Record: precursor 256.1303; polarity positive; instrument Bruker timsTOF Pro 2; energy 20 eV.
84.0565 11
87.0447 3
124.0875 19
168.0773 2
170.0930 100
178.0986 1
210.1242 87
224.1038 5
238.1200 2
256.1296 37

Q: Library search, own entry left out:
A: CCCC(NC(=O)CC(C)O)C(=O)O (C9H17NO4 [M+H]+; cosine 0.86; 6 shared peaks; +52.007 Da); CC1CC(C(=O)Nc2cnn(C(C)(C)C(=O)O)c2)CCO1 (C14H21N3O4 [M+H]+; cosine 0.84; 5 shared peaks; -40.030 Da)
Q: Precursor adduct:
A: [M+H]+
Q: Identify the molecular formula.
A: C11H17N3O4
Q: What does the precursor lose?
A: CH4O (methanol) to 224.1038, CH2O2 (formic acid (or H2O + CO)) to 210.1242
Q: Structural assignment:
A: COCCC(=O)Nc1cnn(C(C)(C)C(=O)O)c1
